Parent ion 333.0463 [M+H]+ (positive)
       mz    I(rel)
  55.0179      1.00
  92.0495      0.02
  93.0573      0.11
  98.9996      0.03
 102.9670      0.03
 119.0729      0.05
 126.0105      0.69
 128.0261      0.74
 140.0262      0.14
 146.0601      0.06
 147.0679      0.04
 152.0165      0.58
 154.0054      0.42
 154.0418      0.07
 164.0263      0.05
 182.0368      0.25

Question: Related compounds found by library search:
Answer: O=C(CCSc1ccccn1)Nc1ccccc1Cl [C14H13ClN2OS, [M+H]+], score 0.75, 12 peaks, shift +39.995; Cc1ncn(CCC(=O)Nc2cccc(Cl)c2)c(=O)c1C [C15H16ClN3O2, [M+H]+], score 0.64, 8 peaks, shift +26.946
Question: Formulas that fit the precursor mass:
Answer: C7H15ClFN6O2PS (+0.9 ppm), C16H13ClN2O2S (+1.2 ppm), C14H12N4O2S2 (-3.4 ppm), C10H14F2O8S (+3.9 ppm); 53 CHNOPSFCl formulas within 5 ppm
Question: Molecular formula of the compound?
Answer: C16H13ClN2O2S
Question: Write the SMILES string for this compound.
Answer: O=C(CCSc1nc2ccccc2o1)Nc1ccccc1Cl
Question: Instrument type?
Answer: Orbitrap ID-X
Question: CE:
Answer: 60% (normalized)
